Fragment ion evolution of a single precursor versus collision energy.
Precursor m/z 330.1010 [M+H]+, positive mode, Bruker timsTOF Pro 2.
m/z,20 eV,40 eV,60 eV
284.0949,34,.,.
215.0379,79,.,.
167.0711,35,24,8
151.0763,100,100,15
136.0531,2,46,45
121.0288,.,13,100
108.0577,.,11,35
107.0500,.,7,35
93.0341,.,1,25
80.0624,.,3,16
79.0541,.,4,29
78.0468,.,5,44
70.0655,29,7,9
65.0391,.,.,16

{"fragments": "284.0949 C13H18NO4S+, 215.0379 C9H11O4S+, 151.0763 C9H11O2+, 136.0531 C8H8O2+, 108.0577 C7H8O+, 107.0500 C7H7O+, 70.0655 C4H8N+, 65.0391 C5H5+", "formula": "C14H19NO6S", "smiles": "COc1cc(C)c(S(=O)(=O)N2CCCC2C(=O)O)cc1OC"}
